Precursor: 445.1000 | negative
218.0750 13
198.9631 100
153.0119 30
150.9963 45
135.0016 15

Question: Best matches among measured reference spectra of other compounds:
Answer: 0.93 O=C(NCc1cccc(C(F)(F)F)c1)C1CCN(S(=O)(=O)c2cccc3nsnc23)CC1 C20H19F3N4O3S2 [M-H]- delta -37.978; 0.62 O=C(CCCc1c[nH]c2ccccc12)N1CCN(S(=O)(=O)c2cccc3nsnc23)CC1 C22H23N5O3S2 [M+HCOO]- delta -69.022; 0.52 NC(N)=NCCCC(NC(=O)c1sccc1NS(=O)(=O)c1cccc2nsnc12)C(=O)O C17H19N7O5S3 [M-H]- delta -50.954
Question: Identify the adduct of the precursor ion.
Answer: [M-H]-
Question: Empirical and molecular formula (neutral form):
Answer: C20H22N4O4S2
Question: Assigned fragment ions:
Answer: 198.9631 C6H3N2O2S2-, 135.0016 C6H3N2S-
Question: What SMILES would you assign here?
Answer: COc1cccc(CNC(=O)C2CCCN(S(=O)(=O)c3cccc4nsnc34)C2)c1
Question: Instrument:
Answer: Orbitrap ID-X
Question: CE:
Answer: NCE 30%
